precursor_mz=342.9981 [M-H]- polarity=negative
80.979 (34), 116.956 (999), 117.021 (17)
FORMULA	C13H13ClN2O3S2
FRAGMENTS	116.956 C4H2ClS-, 80.979 C4HS-
SMILES	CN(C)S(=O)(=O)c1ccc(NC(=O)c2cc(Cl)cs2)cc1
INSTRUMENT	Bruker timsTOF Pro 2
COLLISION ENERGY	60 eV
CCS	177.8
